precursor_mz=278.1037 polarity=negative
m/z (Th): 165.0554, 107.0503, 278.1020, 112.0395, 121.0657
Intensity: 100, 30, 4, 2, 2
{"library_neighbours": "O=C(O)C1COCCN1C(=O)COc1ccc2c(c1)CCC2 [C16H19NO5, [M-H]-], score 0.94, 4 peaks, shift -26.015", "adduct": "[M-H]-", "neutral_mass": "279.1107", "formula": "C14H17NO5", "smiles": "Cc1cccc(OCC(=O)N2CCOCC2C(=O)O)c1", "name": "4-[2-(3-methylphenoxy)acetyl]morpholine-3-carboxylic acid", "instrument": "Bruker timsTOF Pro 2", "collision_energy": "20 eV", "ccs": "238.7"}
